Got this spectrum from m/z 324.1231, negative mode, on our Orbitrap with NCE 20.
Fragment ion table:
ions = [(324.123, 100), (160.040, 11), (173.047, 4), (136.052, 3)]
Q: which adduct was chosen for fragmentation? [M-H]-
Molecule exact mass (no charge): 325.1314
Elemental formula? C19H19NO4
Functional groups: methoxy; benzene ring
Molecular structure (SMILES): O=c1cc(NCCc2ccc(OC)c(OC)c2)c2ccccc2o1
